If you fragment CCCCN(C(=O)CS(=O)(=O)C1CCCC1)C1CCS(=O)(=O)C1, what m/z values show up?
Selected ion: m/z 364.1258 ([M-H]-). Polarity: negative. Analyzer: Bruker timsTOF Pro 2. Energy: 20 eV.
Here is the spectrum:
# m/z (Th)|RelativeIntensity %|Ion
147.0486|100|C6H11O2S-
246.1171|43|C11H20NO3S-
78.9868|10|CH3O2S-
190.0905|3|C8H16NO2S-
CCS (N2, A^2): 189.3
